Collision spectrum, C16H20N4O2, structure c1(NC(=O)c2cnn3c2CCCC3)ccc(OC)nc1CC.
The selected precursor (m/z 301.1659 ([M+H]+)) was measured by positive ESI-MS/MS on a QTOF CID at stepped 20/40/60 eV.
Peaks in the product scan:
mz: 301.1667,149.0715,136.0762,104.0501,179.0820,94.0658,164.0584,78.0350,93.0560,121.0766,123.0922
RelativeIntensity: 100.0,86.5,20.9,11.7,7.6,3.0,2.9,2.5,2.3,2.3,2.2
annotation: C16H21N4O2+,C8H9N2O+,C8H10NO+,C7H6N+,C9H11N2O2+,C6H8N+,C8H8N2O2+,C5H4N+,C6H7N+,C7H9N2+,C7H11N2+
